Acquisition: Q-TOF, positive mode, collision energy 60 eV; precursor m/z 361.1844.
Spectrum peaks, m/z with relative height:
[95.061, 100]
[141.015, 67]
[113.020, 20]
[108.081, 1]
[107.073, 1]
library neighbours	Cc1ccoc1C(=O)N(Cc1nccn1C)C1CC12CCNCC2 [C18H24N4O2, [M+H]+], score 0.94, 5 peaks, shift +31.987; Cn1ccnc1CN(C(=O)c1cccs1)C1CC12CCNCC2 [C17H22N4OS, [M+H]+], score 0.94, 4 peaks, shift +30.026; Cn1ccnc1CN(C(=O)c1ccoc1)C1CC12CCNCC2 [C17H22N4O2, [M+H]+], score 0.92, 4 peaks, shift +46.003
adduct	[M+H]+
candidate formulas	C14H28N6OS2 (+1.4 ppm), C19H22F2N4O (+2.7 ppm), C16H28F4O2S (+7.0 ppm), C11H30ClN6O3P (-9.5 ppm); 59 CHNOPSFCl formulas within 10 ppm
formula	C19H22F2N4O
rdbe	10
smiles	Cn1ccnc1CN(C(=O)c1ccc(F)cc1F)C1CC12CCNCC2
